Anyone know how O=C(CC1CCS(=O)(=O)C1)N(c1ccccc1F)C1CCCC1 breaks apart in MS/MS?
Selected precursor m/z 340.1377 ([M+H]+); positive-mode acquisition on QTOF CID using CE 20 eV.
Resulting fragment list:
112.0562, 9 <C6H7FN+>; 133.0320, 6 <C5H9O2S+>; 161.0272, 100 <C6H9O3S+>; 163.0238, 6; 180.1188, 49 <C11H15FN+>; 246.1296, 2 <C15H17FNO+>; 272.0756, 15 <C12H15FNO3S+>; 340.1381, 49 <C17H23FNO3S+>
Ion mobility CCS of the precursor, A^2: 174.8
